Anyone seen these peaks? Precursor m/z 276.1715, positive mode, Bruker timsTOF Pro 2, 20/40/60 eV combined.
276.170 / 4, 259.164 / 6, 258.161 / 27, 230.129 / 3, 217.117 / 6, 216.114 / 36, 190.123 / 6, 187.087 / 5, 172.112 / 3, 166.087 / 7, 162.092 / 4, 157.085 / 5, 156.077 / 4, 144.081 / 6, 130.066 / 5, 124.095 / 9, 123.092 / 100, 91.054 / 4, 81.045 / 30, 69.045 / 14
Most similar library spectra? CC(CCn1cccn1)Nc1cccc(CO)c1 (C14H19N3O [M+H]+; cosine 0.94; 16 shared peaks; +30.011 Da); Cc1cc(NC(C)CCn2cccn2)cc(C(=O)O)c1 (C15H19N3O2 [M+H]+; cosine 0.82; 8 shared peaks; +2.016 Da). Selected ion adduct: [M+H]+. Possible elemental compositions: C15H21N3O2 (+3.1 ppm), C10H21F4N3O (+7.8 ppm), C8H18FN9O (+8.7 ppm), C12H25N3O2S (-9.2 ppm); 9 CHNOPSFCl formulas within 10 ppm. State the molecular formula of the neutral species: C15H21N3O2. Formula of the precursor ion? C15H22N3O2+. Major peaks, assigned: 258.161 C15H20N3O+; 123.092 C7H11N2+; 81.045 C4H5N2+. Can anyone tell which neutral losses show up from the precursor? H2O (water) to 258.161. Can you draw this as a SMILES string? CC(CCn1cccn1)Nc1cc(CO)cc(CO)c1.
